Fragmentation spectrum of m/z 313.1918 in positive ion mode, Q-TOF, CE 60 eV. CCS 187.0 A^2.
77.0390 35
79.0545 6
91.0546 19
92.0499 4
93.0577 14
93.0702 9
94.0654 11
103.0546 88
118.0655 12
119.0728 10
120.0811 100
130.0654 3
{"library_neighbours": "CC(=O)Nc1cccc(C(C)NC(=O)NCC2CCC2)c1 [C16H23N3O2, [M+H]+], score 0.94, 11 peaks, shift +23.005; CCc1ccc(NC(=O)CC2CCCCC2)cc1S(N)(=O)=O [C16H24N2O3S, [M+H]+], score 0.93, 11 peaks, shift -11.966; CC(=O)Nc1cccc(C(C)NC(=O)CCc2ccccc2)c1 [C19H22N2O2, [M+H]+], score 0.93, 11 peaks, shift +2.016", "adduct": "[M+H]+", "candidate_formulas": "C19H24N2O2 (+2.4 ppm), C17H29O3P (-2.9 ppm), C16H25F5 (-10.0 ppm); 26 CHNOPSFCl formulas within 10 ppm", "formula": "C19H24N2O2", "precursor_ion": "C19H25N2O2+", "name": "N-{4-[2-(dimethylamino)ethyl]phenyl}-3-hydroxy-2-phenylpropanamide", "smiles": "CN(C)CCc1ccc(NC(=O)C(CO)c2ccccc2)cc1"}
